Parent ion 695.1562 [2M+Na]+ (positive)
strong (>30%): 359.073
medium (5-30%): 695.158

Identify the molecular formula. C17H17FO4S. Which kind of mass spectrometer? Bruker timsTOF Pro 2. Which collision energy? 20 eV. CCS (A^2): 243.5.
